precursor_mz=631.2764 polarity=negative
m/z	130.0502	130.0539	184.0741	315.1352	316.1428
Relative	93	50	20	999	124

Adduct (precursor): [2M-H]-. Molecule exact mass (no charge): 316.1423. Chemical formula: C17H20N2O4. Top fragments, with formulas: 315.1352 C17H19N2O4-; 130.0502 C5H8NO3-. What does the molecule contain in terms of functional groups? carboxylic acid; amide; benzene ring; indole; morpholine. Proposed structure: O=C(O)C1CN(C(=O)CCCc2c[nH]c3ccccc23)CCO1. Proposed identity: 4-[4-(1H-indol-3-yl)butanoyl]morpholine-2-carboxylic acid. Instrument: Bruker timsTOF Pro 2. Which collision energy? 40 eV. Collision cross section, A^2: 246.7.
